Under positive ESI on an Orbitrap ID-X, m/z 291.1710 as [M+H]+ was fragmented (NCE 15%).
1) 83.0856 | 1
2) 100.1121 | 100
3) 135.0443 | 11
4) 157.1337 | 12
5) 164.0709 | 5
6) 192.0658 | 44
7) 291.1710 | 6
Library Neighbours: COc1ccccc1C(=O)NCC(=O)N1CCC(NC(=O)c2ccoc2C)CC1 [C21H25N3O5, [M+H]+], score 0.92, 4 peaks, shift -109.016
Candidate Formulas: C9H22N8OS (0.0 ppm), C16H22N2O3 (+2.3 ppm), C14H24F2N2S (+3.1 ppm), C14H27O4P (-3.4 ppm), C15H27ClO3 (-4.0 ppm); 6 CHNOPSFCl formulas within 5 ppm
Formula: C16H22N2O3
Precursor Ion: C16H23N2O3+
Groups: amide, phenol, benzene ring
Name: N-cyclohexyl-2-[(2-hydroxy-5-methylphenyl)formamido]acetamide
Smiles: Cc1ccc(O)c(C(=O)NCC(=O)NC2CCCCC2)c1
